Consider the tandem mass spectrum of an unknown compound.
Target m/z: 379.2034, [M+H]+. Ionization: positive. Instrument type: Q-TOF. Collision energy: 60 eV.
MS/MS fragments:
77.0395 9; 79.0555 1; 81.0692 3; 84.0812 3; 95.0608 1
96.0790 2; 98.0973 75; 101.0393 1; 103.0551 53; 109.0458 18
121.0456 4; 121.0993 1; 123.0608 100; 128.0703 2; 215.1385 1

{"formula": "C20H27FN2O4", "smiles": "CC(=O)N(CC(=O)O)C1CCCN(C(=O)CC(C)c2ccccc2F)CC1"}
